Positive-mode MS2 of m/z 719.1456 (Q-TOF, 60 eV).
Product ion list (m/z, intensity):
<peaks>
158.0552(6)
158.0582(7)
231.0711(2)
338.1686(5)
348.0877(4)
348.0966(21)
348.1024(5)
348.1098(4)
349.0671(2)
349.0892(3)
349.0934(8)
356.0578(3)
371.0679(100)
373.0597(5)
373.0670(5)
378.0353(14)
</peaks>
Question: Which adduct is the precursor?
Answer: [2M+Na]+
Question: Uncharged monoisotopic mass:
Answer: 348.0780
Question: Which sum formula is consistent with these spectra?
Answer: C16H16N2O5S
Question: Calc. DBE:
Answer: 10
Question: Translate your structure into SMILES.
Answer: COc1cc(NC(=O)c2csc(C3CCCO3)n2)ccc1C(=O)O
